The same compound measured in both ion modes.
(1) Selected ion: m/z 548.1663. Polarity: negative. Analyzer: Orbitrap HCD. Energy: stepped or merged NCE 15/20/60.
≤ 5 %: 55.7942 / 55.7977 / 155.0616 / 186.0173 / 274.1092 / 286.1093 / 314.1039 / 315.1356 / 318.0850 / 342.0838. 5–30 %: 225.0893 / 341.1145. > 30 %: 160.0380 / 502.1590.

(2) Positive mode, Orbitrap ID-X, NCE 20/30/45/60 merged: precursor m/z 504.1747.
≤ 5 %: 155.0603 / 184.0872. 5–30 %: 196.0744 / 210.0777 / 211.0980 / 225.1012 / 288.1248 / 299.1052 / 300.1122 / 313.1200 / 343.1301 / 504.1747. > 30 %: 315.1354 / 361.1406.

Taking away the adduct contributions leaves 503.1681 from 548.1663 as [M+HCOO]-, 503.1674 from 504.1747 as [M+H]+.
Formula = C26H20F3N7O
Fragments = from the [M+H]+ precursor, 343.1301 C19H15N6O+, 225.1012 C14H13N2O+, 210.0777 C11H8N5+
Smiles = Cc1ccc(C(=O)Nc2cccc(C(F)(F)F)c2)cc1Nc1nc(-c2cccnc2)nc2c1cnn2C
Name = NVP-BHG712
